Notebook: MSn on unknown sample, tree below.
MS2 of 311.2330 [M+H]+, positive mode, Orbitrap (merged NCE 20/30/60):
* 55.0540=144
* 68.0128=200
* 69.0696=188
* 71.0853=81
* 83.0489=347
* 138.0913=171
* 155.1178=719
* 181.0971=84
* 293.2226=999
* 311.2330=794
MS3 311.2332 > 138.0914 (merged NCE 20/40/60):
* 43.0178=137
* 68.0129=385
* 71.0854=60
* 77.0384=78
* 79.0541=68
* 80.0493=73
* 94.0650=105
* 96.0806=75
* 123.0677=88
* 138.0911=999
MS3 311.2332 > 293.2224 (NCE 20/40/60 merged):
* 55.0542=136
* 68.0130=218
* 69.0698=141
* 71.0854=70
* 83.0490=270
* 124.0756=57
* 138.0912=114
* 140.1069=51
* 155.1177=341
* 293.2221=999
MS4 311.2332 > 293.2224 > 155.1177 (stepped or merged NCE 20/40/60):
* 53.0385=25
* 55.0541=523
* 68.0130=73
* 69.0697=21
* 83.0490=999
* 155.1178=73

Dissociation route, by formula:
C17H31N2O3+ -(C9H19NO2)-> C8H12NO+
C17H31N2O3+ -(H2O)-> C17H29N2O2+ -(C9H14O)-> C8H15N2O+
formula: C17H30N2O3
smiles: CCCCCC(O)CCC(=O)NNC1=CC(=O)CC(C)(C)C1
